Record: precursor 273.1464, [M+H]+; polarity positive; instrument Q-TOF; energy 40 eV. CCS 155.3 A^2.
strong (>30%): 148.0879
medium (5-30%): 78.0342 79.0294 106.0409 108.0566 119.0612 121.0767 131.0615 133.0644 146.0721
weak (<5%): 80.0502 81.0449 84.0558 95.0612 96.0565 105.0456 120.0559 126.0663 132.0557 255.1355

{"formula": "C13H16N6O", "smiles": "CC(=O)Nc1ccn(C2CCN(c3ncccn3)C2)n1", "name": "N-{1-[1-(pyrimidin-2-yl)pyrrolidin-3-yl]-1H-pyrazol-3-yl}acetamide"}
